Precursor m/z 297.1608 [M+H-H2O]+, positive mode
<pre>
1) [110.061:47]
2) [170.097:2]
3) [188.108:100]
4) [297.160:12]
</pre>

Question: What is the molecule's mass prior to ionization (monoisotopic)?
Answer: 314.1630
Question: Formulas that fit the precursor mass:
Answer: C15H23FN2O4 (-0.3 ppm), C18H22N2O3 (+3.3 ppm), C18H22F4 (-5.3 ppm), C23H22O (-9.5 ppm); 36 CHNOPSFCl formulas within 10 ppm
Question: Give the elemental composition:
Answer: C18H22N2O3
Question: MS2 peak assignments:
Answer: 188.108 C12H14NO+; 110.061 C6H8NO+
Question: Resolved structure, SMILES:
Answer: CC(NCc1ccc(CO)o1)c1cccc(N2CCCC2=O)c1
Question: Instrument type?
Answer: Bruker timsTOF Pro 2
Question: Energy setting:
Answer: 20 eV
Question: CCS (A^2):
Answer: 172.9
